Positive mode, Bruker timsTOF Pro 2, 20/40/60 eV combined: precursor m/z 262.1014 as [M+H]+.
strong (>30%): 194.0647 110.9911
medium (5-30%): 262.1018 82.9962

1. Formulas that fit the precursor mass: C9H18ClF2NO3 (-0.8 ppm), C13H15N3OS (+2.1 ppm), C11H17FNO3P (+4.3 ppm), C8H15F4N3S (+7.1 ppm); 23 CHNOPSFCl formulas within 10 ppm
2. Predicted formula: C13H15N3OS
3. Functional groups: amide; piperidine; thiophene; imidazole
4. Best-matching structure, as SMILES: O=C(c1ccsc1)N1CCCC(n2ccnc2)C1
